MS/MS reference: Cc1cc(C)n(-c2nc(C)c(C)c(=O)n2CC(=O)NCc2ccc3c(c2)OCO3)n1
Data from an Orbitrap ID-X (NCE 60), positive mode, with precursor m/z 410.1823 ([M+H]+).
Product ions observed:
strong (>30%): 135.0437 [C8H7O2+]
medium (5-30%): 97.0756 [C5H9N2+] 109.0756 [C6H9N2+] 123.0549 [C6H7N2O+] 219.1240 [C11H15N4O+]
weak (<5%): 79.0538 [C6H7+]
